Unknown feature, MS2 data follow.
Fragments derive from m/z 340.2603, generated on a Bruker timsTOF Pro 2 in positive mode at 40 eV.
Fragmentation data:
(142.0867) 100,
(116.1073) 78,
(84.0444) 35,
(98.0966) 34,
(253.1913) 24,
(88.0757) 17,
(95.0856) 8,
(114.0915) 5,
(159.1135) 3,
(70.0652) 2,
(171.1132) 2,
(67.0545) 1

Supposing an [M+H]+ ion, M works out to 340.2603 - 1.0073 = 339.2530 Da.
For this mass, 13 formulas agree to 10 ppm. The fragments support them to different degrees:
C11H33N9OS +0.4 ppm, 84%
C18H33N3O3 +2.5 ppm, 100%
C12H34N7O2P +5.5 ppm, 53%
C23H33NO -9.4 ppm, 58%
No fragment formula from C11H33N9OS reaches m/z 159.1135, yet C18H33N3O3 explains it as C7H15N2O2+.
Top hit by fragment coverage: C18H33N3O3 [+2.5 ppm, RDBE 4]
Peak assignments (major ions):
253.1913 C14H25N2O2+, loss of morpholine (C4H9NO)
142.0867 C7H12NO2+, loss of C11H22N2O
116.1073 C6H14NO+, loss of C12H20N2O2
98.0966 C6H12N+, loss of C12H22N2O3
84.0444 C4H6NO+, loss of C14H28N2O2
Explained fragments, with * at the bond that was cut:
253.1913 *C1(CNC(=O)N2CC(C)OC(C)C2)CCCCC1
142.0867 *C(=O)N1CC(C)OC(C)C1
116.1073 *N1CC(C)OC(C)C1
84.0444 *N1CCOCC1
We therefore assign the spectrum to C1(C)CN(C(=O)NCC2(N3CCOCC3)CCCCC2)CC(C)O1, a compound of formula C18H33N3O3.
